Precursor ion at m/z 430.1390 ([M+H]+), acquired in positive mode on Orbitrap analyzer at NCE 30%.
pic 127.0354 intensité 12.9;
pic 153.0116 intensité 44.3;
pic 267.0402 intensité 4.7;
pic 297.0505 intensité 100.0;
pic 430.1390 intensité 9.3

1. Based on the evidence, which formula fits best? C22H21F2N3O2S
2. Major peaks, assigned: 297.0505 C13H11F2N2O2S+; 153.0116 C6H5N2OS+; 127.0354 C7H5F2+
3. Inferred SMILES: O=C(CSc1ncc(CO)n1Cc1c(F)cccc1F)N1CCCc2ccccc21
